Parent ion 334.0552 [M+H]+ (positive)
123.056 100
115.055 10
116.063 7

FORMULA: C15H16BrN3O
FRAGMENTS: 123.056 C6H7N2O+, 116.063 C9H8+, 115.055 C9H7+
GROUPS: amide, benzene ring, pyrazole, aryl bromide
NAME: N-[1-(3-bromophenyl)cyclopropyl]-1,5-dimethyl-1H-pyrazole-3-carboxamide
SMILES: Cc1cc(C(=O)NC2(c3cccc(Br)c3)CC2)nn1C
INSTRUMENT: Bruker timsTOF Pro 2
COLLISION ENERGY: 60 eV
CCS: 173.2
